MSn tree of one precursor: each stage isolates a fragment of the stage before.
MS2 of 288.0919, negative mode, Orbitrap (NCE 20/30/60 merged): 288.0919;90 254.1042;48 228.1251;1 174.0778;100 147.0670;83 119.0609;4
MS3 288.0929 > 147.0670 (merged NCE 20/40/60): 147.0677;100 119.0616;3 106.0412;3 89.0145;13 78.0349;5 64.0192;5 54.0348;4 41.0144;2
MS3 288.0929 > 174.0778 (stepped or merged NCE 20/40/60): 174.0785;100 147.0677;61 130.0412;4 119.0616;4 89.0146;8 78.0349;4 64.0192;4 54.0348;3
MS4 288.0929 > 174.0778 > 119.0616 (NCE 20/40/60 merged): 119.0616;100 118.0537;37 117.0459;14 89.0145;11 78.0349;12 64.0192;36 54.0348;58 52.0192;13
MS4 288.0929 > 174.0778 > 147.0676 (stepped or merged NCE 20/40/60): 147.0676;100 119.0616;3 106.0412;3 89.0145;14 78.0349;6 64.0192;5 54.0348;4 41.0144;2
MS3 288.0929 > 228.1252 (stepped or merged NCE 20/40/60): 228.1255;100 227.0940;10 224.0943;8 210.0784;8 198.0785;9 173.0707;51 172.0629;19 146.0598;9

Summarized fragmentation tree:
C13H14N5OS- -(C6H7NOS)-> C7H7N4-
C13H14N5OS- -(C5H6OS)-> C8H8N5- -(CHN3)-> C7H7N2-
C13H14N5OS- -(C5H6OS)-> C8H8N5- -(CHN)-> C7H7N4-
C13H14N5OS- -(COS)-> C12H14N5-
- Fragmented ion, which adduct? [M-H]-
- Give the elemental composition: C13H15N5OS
- Putative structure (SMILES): Cc1nc(-c2ccnc(NC(=O)CC3CSC3)c2)n[nH]1
